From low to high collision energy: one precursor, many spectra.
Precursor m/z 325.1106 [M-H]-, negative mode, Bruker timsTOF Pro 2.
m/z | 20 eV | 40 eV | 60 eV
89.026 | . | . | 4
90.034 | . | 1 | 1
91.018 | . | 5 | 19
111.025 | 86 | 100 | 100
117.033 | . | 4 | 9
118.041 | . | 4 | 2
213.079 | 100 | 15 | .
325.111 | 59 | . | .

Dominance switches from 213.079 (C11H9N4O-) to 111.025 (C6H4FO-) across the collision energy range.
{"fragments": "213.079 C11H9N4O-; 111.025 C6H4FO-; 91.018 C6H3O-", "formula": "C17H15FN4O2", "smiles": "O=C(c1cccc2nn[nH]c12)N1CCC(Oc2cccc(F)c2)C1", "name": "7-[3-(3-fluorophenoxy)pyrrolidine-1-carbonyl]-1H-1,2,3-benzotriazole"}
